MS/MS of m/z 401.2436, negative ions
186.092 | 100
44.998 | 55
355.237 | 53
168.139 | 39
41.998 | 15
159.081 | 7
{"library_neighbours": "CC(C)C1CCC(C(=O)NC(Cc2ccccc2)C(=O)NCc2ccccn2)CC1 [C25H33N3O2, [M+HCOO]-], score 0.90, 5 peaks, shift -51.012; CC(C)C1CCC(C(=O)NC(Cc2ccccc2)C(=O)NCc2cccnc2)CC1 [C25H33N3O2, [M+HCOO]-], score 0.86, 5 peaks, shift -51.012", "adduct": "[M+HCOO]-", "candidate_formulas": "C17H33ClN6 (-0.4 ppm), C17H32F4N2O (+0.9 ppm), C22H32N2O2 (-2.8 ppm), C13H34FN6O2P (-3.1 ppm), C20H31F3N2 (+4.1 ppm); 11 CHNOPSFCl formulas within 5 ppm", "formula": "C22H32N2O2", "precursor_ion": "C23H33N2O4-", "diagnostic_ions": "41.998 = cyanate", "smiles": "CC(C)C1CCC(C(=O)NC(Cc2ccccc2)C(=O)NC2CC2)CC1", "instrument": "Orbitrap ID-X, MSn scans merged into one pseudo-MS2", "collision_energy": "stepped or merged NCE 15/20/40/60"}
